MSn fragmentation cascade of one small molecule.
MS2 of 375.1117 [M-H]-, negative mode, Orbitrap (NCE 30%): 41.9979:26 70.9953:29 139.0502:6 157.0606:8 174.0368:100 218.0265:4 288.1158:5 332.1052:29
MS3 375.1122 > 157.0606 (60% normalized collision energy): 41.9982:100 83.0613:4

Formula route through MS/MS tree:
C17H19N4O4S- -(C11H10N2OS)-> C6H9N2O3-
- Formula: C17H20N4O4S
- What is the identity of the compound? EiM08-03954
- Which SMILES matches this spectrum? OC(=O)C(CCCNC(N)=O)NC(=O)c1sc(-c2ccccc2)nc1C
